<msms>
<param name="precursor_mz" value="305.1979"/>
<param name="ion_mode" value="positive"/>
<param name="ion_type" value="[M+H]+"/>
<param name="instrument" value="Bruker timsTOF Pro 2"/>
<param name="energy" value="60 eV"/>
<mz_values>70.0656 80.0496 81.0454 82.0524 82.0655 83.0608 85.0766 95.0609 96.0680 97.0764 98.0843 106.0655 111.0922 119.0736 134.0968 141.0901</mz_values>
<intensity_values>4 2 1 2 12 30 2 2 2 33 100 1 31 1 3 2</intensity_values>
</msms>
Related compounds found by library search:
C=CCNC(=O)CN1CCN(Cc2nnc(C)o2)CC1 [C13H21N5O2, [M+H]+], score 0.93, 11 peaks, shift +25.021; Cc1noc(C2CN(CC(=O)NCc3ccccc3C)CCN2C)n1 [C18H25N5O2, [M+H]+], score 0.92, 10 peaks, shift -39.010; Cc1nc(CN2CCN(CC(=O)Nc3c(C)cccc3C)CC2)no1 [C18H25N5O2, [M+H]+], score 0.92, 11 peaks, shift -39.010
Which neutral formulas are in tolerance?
C9H24N10S (0.0 ppm), C16H24N4O2 (+2.3 ppm), C16H32OS2 (+3.8 ppm), C15H28O6 (+6.7 ppm); 12 CHNOPSFCl formulas within 10 ppm
Composition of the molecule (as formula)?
C16H24N4O2
Q: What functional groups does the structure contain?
amide; tertiary amine; benzene ring; piperazine
Suggested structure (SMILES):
CCc1cccc(NC(=O)CN2CCN(CC(N)=O)CC2)c1
Name:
2-[4-(carbamoylmethyl)piperazin-1-yl]-N-(3-ethylphenyl)acetamide
